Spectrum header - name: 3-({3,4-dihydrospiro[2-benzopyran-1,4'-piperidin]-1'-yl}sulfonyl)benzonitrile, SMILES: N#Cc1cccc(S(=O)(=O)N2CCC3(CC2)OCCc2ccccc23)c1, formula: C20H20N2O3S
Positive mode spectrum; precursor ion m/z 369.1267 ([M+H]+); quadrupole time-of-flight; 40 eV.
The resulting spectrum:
102.0345 39 C7H4N+
129.0705 65 C10H9+
132.0576 28 C9H8O+
141.0704 29 C11H9+
147.0812 100 C10H11O+
157.1018 39 C12H13+
159.0813 33 C11H11O+
165.9964 36 C7H4NO2S+
Ion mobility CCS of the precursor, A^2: 188.9
